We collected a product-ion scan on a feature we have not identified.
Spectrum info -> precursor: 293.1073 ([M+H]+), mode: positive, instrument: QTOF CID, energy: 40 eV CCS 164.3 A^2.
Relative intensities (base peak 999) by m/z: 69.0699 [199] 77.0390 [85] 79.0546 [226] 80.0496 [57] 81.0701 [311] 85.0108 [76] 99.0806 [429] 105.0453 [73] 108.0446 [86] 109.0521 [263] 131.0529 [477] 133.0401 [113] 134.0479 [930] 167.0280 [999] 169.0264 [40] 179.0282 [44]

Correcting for [M+H]+, the parent compound comes out at 293.1073 - 1.0073 = 292.1000 Da.
Searched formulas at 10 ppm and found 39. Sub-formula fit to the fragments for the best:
C10H17FN4O3S -1.8 ppm, 96%
C13H16N4O2S +2.1 ppm, 100%
C11H21N2O3PS -3.5 ppm, 96%
The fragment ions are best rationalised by C13H16N4O2S (delta +2.1 ppm, RDBE 8).
Fragment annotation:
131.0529 C6H11OS+, loss of C7H6N4O
99.0806 C6H11O+, loss of C7H6N4OS
81.0701 C6H9+, loss of C7H8N4O2S
79.0546 C6H7+, loss of C7H10N4O2S
69.0699 C5H9+, loss of C8H8N4O2S
Interpreted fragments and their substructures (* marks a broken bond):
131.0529 *SCC1CCOCC1
99.0806 *CC1CCOCC1
79.0546 *c1ccc(*)cc1
So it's Oc1ccc(-n2nnnc2SCC2CCOCC2)cc1, which fits C13H16N4O2S.
